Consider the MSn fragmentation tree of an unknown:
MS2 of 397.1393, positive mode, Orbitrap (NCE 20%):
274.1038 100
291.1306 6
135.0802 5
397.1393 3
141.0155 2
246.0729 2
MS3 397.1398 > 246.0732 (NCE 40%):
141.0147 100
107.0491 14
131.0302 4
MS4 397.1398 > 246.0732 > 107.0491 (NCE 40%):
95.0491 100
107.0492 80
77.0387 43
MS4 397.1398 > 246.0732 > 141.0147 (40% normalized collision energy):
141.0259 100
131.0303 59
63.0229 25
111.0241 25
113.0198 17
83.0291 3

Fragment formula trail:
C19H23F2N2O3S+ -(C5H13NO2S)-> C14H10F2NO+ -(C7H7N)-> C7H3F2O+
Q: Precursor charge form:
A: [M+H]+
Q: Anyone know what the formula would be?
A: C19H22F2N2O3S
Q: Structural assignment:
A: CC(CNS(=O)(=O)C(C)C)c1ccc(NC(=O)c2cc(F)cc(F)c2)cc1
